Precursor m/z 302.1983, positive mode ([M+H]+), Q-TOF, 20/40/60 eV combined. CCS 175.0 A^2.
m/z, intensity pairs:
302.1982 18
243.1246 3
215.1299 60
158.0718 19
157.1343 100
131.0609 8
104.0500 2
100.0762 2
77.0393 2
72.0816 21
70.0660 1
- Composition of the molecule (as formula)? C16H23N5O
- Translate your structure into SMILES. CCN(CC(=O)NC(C)C)Cc1ncnn1-c1ccccc1
